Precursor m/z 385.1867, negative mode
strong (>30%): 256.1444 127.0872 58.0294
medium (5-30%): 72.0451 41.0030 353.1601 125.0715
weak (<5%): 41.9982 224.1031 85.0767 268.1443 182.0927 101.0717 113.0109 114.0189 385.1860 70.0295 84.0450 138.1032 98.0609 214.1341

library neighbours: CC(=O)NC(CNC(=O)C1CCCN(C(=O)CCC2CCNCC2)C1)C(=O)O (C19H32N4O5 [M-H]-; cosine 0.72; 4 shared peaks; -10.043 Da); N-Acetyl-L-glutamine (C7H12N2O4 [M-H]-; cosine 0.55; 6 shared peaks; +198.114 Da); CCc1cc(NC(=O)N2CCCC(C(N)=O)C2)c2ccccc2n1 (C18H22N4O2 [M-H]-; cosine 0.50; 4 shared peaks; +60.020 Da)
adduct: [M-H]-
candidate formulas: C14H27N8O3P (-1.0 ppm), C13H31N4O7P (+2.4 ppm), C16H31FO9 (-3.2 ppm), C20H26N4O4 (-3.7 ppm), C16H36ClN2O2PS (+4.2 ppm); 39 CHNOPSFCl formulas within 5 ppm
formula: C20H26N4O4
smiles: COC(=O)C(C)NC(=O)N1CCN(C(=O)CCc2c[nH]c3ccccc23)CC1
instrument: Orbitrap ID-X, MSn scans merged into one pseudo-MS2
collision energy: merged NCE 15/20/40/60
